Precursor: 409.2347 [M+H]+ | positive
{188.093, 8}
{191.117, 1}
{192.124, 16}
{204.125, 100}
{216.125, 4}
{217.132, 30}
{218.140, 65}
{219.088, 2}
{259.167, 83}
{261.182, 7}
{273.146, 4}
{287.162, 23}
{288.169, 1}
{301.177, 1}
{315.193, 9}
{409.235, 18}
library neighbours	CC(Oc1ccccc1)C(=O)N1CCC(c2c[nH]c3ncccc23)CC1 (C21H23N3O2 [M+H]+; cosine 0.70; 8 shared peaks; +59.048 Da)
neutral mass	408.2274
formula	C22H28N6O2
fragments	315.193 C16H23N6O+, 287.162 C14H19N6O+, 261.182 C13H21N6+, 259.167 C13H19N6+, 218.140 C11H16N5+, 204.125 C10H14N5+, 192.124 C9H14N5+, 188.093 C9H10N5+
name	1-(4-{3-METHYL-5-PROPYL-[1,2,4]TRIAZOLO[4,3-A]PYRIMIDIN-7-YL}PIPERAZIN-1-YL)-2-PHENOXYPROPAN-1-ONE
smiles	CCCc1cc(N2CCN(C(=O)C(C)Oc3ccccc3)CC2)nc2nnc(C)n12
instrument	Orbitrap ID-X
collision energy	NCE 45
